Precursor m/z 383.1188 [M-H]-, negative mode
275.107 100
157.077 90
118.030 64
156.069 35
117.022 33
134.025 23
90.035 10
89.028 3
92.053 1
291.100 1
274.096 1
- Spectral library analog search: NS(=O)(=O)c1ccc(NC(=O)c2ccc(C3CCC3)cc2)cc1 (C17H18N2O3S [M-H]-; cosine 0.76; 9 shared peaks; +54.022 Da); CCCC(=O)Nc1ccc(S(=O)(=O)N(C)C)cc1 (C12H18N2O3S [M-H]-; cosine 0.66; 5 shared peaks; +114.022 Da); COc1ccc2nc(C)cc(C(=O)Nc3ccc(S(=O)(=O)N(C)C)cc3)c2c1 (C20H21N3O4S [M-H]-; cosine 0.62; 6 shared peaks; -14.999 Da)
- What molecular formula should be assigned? C19H20N4O3S
- Formula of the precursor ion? C19H19N4O3S-
- Tentative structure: Cc1nc2ccc(C(=O)Nc3ccc(S(=O)(=O)N(C)C)cc3)cc2nc1C
- Compound: N-[4-(dimethylsulfamoyl)phenyl]-2,3-dimethylquinoxaline-6-carboxamide
- Which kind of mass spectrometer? Bruker timsTOF Pro 2
- CE: 60 eV
- Collision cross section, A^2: 201.4
